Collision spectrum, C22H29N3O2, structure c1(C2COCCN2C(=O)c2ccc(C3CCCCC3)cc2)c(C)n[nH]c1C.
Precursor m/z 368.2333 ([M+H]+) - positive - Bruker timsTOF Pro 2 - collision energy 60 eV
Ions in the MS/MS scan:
+++ (over 30%): [187.1125 [C13H15O+],91.0548 [C7H7+]]
++ (5 to 30%): [117.0705 [C9H9+],105.0341 [C7H5O+],105.0705 [C8H9+],131.0862 [C10H11+],159.1176 [C12H15+],139.0872 [C7H11N2O+],115.0548 [C9H7+],230.1545 [C15H20NO+],77.0388 [C6H5+]]
+ (up to 5%): [79.0546 [C6H7+],81.0700 [C6H9+],129.0706 [C10H9+],144.0942 [C11H12+],186.1282 [C13H16N+]]
Collision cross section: 205.0
